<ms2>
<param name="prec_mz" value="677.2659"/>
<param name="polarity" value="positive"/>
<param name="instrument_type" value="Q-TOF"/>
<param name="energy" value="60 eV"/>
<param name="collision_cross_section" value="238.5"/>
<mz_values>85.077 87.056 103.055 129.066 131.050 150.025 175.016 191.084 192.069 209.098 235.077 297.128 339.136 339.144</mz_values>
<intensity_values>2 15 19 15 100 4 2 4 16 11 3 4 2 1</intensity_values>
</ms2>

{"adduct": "[2M+H]+", "formula": "C16H22N2O4S", "fragments": "192.069 C7H14NO3S+; 191.084 C7H15N2O2S+; 131.050 C9H7O+; 129.066 C5H9N2O2+; 103.055 C8H7+; 87.056 C3H7N2O+", "smiles": "CC(C)S(=O)(=O)CC(=O)N1CCNC(=O)CC1c1ccccc1"}
